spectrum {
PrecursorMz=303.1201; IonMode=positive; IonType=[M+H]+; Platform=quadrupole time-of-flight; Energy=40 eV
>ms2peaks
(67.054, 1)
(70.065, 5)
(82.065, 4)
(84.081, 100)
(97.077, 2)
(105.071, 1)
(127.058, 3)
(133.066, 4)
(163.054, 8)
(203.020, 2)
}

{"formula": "C13H22N2O2S2", "smiles": "CC(C)(C)c1ccc(S(=O)(=O)NC2CCCNC2)s1"}
